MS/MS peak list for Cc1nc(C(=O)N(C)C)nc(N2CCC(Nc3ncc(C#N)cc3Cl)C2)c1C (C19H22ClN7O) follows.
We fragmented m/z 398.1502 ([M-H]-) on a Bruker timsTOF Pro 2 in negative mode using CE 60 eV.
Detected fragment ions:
89.0141:16 91.0292:4 105.0447:5 115.0302:8 116.0251:100 120.0555:9 121.0656:2 142.0392:13 151.0061:71 152.0025:35 155.0479:16 156.0577:10 157.0537:4 165.1146:17 177.0912:3 178.0872:7 190.0196:2 192.0340:8 193.1027:6 193.1096:25
CCS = 205.5
